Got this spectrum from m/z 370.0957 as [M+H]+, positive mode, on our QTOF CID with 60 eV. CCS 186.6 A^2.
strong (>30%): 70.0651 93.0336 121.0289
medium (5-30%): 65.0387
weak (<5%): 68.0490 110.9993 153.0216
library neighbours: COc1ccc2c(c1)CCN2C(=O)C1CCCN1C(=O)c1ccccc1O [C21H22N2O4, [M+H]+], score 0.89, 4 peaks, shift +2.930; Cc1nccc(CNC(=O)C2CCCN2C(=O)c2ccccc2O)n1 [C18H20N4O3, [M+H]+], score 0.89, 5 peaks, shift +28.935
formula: C19H16ClN3O3
fragments: 121.0289 C7H5O2+, 93.0336 C6H5O+, 70.0651 C4H8N+
name: 2-{2-[3-(3-chlorophenyl)-1,2,4-oxadiazol-5-yl]pyrrolidine-1-carbonyl}phenol
smiles: O=C(c1ccccc1O)N1CCCC1c1nc(-c2cccc(Cl)c2)no1
